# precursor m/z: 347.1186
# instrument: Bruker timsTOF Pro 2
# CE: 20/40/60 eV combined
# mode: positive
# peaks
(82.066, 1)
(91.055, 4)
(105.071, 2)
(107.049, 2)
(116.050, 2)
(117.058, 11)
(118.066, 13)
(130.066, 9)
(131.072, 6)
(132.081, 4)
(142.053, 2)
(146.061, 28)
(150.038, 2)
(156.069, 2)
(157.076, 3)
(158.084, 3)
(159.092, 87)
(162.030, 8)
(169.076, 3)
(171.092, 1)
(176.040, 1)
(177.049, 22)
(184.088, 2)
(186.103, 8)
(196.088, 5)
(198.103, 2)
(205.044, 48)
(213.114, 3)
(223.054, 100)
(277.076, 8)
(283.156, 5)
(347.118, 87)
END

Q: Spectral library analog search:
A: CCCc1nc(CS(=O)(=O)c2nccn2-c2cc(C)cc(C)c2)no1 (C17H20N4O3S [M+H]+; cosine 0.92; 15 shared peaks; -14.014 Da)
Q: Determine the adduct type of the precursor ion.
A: [M+H]+
Q: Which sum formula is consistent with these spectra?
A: C16H18N4O3S
Q: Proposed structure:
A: Cc1cccc(-n2ccnc2S(=O)(=O)Cc2noc(C(C)C)n2)c1
